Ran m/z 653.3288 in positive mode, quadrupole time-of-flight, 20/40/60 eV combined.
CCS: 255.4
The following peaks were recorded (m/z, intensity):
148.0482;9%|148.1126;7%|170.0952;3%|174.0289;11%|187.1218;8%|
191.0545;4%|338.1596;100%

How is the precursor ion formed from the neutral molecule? [2M+Na]+. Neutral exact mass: 315.1695. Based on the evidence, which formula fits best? C16H21N5O2. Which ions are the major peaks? 338.1596 C16H21N5NaO2+; 191.0545 C6H8N4NaO2+; 170.0952 C10H13NNa+; 148.1126 C10H14N+; 148.0482 C5H7N3NaO+. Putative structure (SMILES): CCCNc1ccc(CNC(=O)Nc2nccn(C)c2=O)cc1.
